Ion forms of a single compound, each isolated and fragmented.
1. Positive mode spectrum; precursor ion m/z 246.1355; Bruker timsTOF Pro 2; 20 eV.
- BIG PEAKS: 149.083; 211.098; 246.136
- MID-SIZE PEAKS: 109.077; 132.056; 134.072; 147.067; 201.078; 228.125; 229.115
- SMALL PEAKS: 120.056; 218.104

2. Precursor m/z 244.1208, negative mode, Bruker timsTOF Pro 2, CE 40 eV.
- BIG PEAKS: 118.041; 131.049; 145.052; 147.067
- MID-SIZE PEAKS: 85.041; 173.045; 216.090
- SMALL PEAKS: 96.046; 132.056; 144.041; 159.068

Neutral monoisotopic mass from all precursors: 245.1282 from 246.1355 as [M+H]+, 245.1281 from 244.1208 as [M-H]-.
What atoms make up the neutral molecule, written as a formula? C12H15N5O. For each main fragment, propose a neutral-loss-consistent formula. from the [M+H]+ precursor, 228.125 C12H14N5+; 211.098 C12H11N4+; 201.078 C10H9N4O+; 149.083 C7H9N4+; 132.056 C7H6N3+. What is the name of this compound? 1-amino-N-({3H-imidazo[4,5-b]pyridin-2-yl}methyl)cyclobutane-1-carboxamide. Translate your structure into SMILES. NC1(C(=O)NCc2nc3cccnc3[nH]2)CCC1.
